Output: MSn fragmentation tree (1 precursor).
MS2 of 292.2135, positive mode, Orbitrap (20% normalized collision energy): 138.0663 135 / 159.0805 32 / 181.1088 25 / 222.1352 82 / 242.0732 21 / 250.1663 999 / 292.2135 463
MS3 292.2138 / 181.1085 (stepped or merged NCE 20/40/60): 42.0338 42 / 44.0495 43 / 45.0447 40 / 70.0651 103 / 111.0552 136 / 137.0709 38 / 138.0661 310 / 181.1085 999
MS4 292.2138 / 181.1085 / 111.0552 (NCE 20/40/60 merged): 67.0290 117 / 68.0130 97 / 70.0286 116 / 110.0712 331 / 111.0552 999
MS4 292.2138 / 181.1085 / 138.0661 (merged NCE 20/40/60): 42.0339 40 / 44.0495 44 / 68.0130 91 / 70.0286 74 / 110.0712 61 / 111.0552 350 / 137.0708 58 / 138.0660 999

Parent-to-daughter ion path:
C15H26N5O+, minus C7H13N gives C8H13N4O+, minus C2H5N gives C6H8N3O+
Adduct	[M+H]+
Formula	C15H25N5O
Smiles	CC(C)Oc1cc(N2CCN(C3CCNC3)CC2)ncn1
